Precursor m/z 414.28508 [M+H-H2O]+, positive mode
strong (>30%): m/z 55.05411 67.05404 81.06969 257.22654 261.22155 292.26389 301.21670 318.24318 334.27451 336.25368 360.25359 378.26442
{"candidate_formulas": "C18H37F4N5O2 (+0.1 ppm), C22H41NO7 (+0.2 ppm), C17H38N9O2P (-0.6 ppm), C23H45NO2S2 (-1.9 ppm), C15H38FN7O6 (+3.7 ppm); 16 CHNOPSFCl formulas within 5 ppm", "formula": "C22H41NO7", "fragments": "378.26442 C22H36NO4+; 360.25359 C22H34NO3+; 334.27451 C21H36NO2+", "neutral_losses": "H4O2 (two waters) to 378.26442", "np_class": "Fatty acids; Sphingolipids", "smiles": "CCCCCCC(O)CCCCCCC=CC(O)C(O)C(O)C(NC(C)=O)C(=O)O", "name": "Sphingofungin D", "reported_from": "Aspergillus fumigatus", "instrument": "Orbitrap ID-X", "collision_energy": "merged NCE 15/20/60"}
